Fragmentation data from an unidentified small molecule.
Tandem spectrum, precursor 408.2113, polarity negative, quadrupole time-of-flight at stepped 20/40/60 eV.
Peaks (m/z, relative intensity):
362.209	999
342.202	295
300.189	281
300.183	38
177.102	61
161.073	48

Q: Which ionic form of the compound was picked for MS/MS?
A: [M+HCOO]-
Q: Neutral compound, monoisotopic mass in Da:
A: 363.2134
Q: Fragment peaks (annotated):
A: 362.209 C17H27F3N3O2-, 177.102 C10H13N2O-
Q: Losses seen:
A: CH2O2 (formic acid from the adduct) to 362.209
Q: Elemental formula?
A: C17H28F3N3O2
Q: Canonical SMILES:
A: C1(C(F)(F)F)CCN(CC(=O)NC2CCN(C(C)=O)CC2)CC1(C)C
